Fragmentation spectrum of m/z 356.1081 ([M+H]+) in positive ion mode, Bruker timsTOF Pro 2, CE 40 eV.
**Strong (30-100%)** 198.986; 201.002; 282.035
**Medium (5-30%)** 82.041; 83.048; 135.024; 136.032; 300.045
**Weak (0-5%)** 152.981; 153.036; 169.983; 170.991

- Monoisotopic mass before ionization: 355.1002
- Product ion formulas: 300.045 C11H11FN3O4S+; 282.035 C11H9FN3O3S+; 201.002 C8H6FO3S+; 198.986 C8H4FO3S+; 135.024 C8H4FO+
- State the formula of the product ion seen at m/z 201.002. C8H6FO3S+
- Which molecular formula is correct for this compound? C15H18FN3O4S
- Anyone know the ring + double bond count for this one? 8
- What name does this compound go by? 3-[(1-tert-butyl-1H-pyrazol-4-yl)sulfamoyl]-5-fluoro-4-methylbenzoic acid
- What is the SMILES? Cc1c(F)cc(C(=O)O)cc1S(=O)(=O)Nc1cnn(C(C)(C)C)c1
